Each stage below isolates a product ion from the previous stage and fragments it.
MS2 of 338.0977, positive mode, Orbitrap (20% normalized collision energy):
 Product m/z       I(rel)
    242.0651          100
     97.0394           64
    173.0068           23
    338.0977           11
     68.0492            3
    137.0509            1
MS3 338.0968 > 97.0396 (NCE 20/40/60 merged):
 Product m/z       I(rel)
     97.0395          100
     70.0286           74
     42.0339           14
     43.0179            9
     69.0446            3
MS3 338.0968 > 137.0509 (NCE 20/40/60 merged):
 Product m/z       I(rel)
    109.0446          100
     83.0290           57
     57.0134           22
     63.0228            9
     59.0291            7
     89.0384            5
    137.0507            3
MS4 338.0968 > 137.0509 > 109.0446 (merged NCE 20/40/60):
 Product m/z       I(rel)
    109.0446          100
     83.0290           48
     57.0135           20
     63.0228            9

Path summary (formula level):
C15H17FN3O3S+ -(C11H12FNO2S)-> C4H5N2O+
adduct	[M+H]+
formula	C15H16FN3O3S
smiles	Cc1cc(F)ccc1S(=O)(=O)N1CCC(Oc2ccncn2)C1
